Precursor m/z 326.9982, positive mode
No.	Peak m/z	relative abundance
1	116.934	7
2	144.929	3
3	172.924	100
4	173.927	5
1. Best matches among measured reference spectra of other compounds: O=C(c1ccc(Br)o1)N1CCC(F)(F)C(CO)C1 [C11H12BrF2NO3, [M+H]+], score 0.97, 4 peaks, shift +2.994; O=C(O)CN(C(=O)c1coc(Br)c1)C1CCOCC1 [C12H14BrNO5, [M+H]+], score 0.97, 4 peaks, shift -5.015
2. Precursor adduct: [M+H]+
3. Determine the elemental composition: C12H11BrN2O4
4. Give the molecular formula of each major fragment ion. 172.924 C5H2BrO2+, 144.929 C4H2BrO+, 116.934 C3H2Br+
5. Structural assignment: O=C1CC(N(C(=O)c2occc2Br)C2CC2)C(=O)N1
6. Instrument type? Bruker timsTOF Pro 2
7. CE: 40 eV
8. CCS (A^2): 157.9
